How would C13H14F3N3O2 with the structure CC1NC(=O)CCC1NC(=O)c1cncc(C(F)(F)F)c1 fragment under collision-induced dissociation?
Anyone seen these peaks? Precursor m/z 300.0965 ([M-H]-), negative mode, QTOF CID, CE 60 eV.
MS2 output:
below 5%: 126.016 [C6H2F2N-] 106.010 [C6HFN-]. 5-30%: 119.011. above 30% of base peak: 146.022 [C6H3F3N-] 99.005.
CCS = 165.5
